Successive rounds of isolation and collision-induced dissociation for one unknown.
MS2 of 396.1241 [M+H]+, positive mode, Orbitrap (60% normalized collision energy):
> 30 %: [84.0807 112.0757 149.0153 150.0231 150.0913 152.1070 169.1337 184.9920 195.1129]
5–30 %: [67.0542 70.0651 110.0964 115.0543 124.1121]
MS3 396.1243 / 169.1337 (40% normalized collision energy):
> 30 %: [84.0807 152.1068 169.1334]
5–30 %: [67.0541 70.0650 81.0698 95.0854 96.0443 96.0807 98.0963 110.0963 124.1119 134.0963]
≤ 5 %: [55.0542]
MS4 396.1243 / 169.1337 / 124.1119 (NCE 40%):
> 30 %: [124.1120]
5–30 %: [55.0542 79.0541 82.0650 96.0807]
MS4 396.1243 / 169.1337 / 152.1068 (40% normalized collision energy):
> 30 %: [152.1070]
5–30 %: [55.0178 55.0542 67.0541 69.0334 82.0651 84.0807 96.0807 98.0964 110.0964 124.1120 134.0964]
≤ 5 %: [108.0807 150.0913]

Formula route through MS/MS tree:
C19H24Cl2N3O2+, minus C10H7Cl2NO gives C9H17N2O+, minus CH3NO gives C8H14N+
C19H24Cl2N3O2+, minus C10H7Cl2NO gives C9H17N2O+, minus H3N gives C9H14NO+
Which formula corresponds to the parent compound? C19H23Cl2N3O2
Give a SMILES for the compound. O=C1CC(C2CCCCN2C(=O)NC2CCc3c2ccc(Cl)c3Cl)CN1
